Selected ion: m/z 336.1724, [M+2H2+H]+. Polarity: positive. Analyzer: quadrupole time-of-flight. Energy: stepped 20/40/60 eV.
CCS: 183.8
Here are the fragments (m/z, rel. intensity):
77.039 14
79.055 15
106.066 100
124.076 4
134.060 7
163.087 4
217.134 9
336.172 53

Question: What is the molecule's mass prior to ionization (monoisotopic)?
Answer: 331.1354
Question: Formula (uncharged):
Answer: C17H21N3O2S
Question: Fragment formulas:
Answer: 106.066 C7H8N+; 79.055 C6H7+; 77.039 C6H5+
Question: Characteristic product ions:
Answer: 77.039 = phenyl
Question: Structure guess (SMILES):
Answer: N#Cc1cc(S(N)(=O)=O)ccc1N1CCCC2(CC=CCC2)C1
